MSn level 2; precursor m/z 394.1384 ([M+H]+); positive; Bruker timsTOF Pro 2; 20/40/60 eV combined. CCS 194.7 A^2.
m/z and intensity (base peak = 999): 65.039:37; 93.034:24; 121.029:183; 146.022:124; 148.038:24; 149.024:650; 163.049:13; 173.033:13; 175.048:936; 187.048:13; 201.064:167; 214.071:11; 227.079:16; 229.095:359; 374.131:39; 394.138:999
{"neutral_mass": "393.1300", "precursor_ion": "C19H19F3N3O3+", "fragments": "229.095 C11H12F3N2+, 175.048 C7H6F3N2+, 149.024 C8H5O3+", "formula": "C19H18F3N3O3", "rdbe": "11", "groups": "carboxylic acid; amide; aniline nitrogen; benzene ring; pyridine; piperidine; trifluoromethyl", "smiles": "O=C(O)c1ccc(C(=O)NC2CCN(c3ccc(C(F)(F)F)cn3)CC2)cc1", "name": "4-({1-[5-(trifluoromethyl)pyridin-2-yl]piperidin-4-yl}carbamoyl)benzoic acid"}
